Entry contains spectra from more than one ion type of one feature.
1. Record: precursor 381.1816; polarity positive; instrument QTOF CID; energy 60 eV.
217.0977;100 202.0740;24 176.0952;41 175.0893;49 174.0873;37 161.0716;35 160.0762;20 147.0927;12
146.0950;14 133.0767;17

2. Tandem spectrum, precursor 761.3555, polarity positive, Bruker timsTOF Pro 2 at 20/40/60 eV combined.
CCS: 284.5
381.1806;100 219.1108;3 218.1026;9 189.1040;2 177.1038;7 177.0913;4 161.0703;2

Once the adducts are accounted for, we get 380.1743 from 381.1816 as [M+H]+; 380.1741 from 761.3555 as [2M+H]+.
FORMULA: C22H24N2O4
FRAGMENTS: from the [M+H]+ precursor, 217.0977 C12H13N2O2+; 202.0740 C11H10N2O2+; 176.0952 C10H12N2O+; 175.0893 C10H11N2O+; 161.0716 C9H9N2O+
SMILES: CN1C(=O)CCc2cc(NC(=O)COc3cccc4c3OC(C)(C)C4)ccc21
